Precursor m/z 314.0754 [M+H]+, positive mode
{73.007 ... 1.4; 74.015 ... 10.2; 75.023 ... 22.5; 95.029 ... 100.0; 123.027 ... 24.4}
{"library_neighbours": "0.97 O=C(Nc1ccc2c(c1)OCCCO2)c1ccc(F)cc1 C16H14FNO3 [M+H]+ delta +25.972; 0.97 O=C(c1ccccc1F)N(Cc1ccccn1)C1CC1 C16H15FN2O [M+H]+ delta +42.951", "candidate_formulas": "C13H10F3N3O3 (+2.2 ppm), C15H11N3O5 (-5.6 ppm), C8H16F4NO5P (-6.7 ppm), C21H9F2N (-7.0 ppm); 63 CHNOPSFCl formulas within 10 ppm", "formula": "C13H10F3N3O3", "precursor_ion": "C13H11F3N3O3+", "fragments": "75.023 C6H3+", "smiles": "Cn1ccnc(NC(=O)c2ccccc2OC(F)(F)F)c1=O", "name": "N-(4-methyl-3-oxo-3,4-dihydropyrazin-2-yl)-2-(trifluoromethoxy)benzamide", "instrument": "Bruker timsTOF Pro 2", "collision_energy": "60 eV", "ccs": "159.6"}
